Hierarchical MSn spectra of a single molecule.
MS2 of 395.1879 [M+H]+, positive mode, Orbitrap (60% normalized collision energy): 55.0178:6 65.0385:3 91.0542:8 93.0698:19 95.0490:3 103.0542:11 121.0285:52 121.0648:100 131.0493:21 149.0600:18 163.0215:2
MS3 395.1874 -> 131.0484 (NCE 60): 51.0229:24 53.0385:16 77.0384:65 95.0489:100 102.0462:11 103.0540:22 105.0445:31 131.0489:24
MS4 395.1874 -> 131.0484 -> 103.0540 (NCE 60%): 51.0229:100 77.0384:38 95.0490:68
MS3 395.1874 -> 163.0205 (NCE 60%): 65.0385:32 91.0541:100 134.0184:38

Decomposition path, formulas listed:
C22H24FN4O2+ -(C13H17FN4O)-> C9H7O+ -(CO)-> C8H7+
{"formula": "C22H23FN4O2", "smiles": "CCOc1ccccc1C(=O)N1CCN(c2nccn2-c2ccccc2F)CC1"}
